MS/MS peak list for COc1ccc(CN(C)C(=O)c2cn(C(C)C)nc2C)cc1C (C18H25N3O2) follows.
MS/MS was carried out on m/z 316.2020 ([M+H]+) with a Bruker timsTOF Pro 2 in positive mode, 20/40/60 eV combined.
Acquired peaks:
# dominant (over 30%)
135.0810
# intermediate (5 to 30%)
91.0547; 109.0401; 151.0869; 316.2027
# minor (up to 5%)
119.0495; 120.0572; 274.1555
CCS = 181.6
